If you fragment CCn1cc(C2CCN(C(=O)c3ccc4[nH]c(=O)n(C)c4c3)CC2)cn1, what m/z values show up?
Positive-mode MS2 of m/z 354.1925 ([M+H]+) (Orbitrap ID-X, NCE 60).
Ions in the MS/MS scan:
109.0758 17 C6H9N2+
119.0599 14 C7H7N2+
147.0551 39 C8H7N2O+
165.0659 58
175.0503 100 C9H7N2O2+
